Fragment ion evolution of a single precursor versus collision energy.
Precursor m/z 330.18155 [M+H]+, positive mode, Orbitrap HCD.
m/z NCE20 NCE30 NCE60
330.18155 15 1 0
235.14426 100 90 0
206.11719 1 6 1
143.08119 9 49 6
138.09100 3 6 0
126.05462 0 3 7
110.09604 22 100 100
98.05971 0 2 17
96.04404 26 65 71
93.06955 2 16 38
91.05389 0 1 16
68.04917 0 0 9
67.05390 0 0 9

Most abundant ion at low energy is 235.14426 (C13H19N2O2+); at high energy it is 110.09604 (C7H12N+).
Q: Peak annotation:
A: 235.14426 C13H19N2O2+, 143.08119 C6H11N2O2+, 110.09604 C7H12N+, 98.05971 C5H8NO+, 96.04404 C5H6NO+, 93.06955 C7H9+, 91.05389 C7H7+
Q: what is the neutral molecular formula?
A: C18H23N3O3
Q: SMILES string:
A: C1C(Oc2ccccn2)CC2CCC1N2C(=O)C1CCC(=O)NC1
